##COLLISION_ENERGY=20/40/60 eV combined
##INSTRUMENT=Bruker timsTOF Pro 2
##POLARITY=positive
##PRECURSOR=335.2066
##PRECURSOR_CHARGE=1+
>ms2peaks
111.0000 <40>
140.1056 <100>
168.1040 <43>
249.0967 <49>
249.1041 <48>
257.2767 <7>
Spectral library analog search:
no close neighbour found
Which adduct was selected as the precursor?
[M+H]+
Exact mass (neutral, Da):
334.2005
Neutral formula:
C17H26N4O3
Structure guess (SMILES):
CC(C)C(C(=O)Nc1cc(C2CCOCC2)[nH]n1)N1CCCC1=O
